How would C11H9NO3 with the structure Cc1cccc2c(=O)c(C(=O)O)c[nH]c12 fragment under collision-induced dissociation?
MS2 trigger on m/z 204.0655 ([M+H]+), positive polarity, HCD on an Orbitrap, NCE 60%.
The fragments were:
- s (30-100%): 103.054 130.065 [C9H8N+]
- m (5-30%): 95.049 128.049 [C9H6N+] 142.065 [C10H8N+] 158.060 [C10H8NO+] 204.065 [C11H10NO3+]
- w (0-5%): 77.038 [C6H5+] 115.054 146.060 [C9H8NO+] 186.055 [C11H8NO2+]
